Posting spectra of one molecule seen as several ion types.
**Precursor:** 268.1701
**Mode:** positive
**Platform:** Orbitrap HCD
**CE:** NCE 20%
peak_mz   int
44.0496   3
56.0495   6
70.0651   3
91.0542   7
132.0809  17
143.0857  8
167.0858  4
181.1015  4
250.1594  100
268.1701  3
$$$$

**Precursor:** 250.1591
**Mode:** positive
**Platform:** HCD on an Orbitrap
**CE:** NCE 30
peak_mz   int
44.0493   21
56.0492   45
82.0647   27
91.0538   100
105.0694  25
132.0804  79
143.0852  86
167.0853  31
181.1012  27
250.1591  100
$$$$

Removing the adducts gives 267.1628 from 268.1701 as [M+H]+; 267.1624 from 250.1591 as [M+H-H2O]+.
Elemental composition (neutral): C18H21NO. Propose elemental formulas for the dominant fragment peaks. from the [M+H-H2O]+ precursor, 167.0853 C13H11+, 143.0852 C11H11+, 132.0804 C9H10N+, 91.0538 C7H7+, 56.0492 C3H6N+. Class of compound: Benzene and substituted derivatives / Diphenylmethanes. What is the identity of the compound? Azacyclonol. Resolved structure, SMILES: OC(c1ccccc1)(c1ccccc1)C1CCNCC1.
